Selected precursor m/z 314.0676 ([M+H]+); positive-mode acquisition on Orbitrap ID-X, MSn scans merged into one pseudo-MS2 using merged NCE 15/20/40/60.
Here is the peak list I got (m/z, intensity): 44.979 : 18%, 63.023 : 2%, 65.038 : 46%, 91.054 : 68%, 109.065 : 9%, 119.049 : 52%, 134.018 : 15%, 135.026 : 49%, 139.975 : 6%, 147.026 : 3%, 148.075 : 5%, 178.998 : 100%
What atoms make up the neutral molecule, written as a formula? C17H15NOS2
Functional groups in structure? amide; benzene ring; thiophene
Please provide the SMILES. Cc1ccccc1C(=O)NCc1cc(-c2ccsc2)cs1
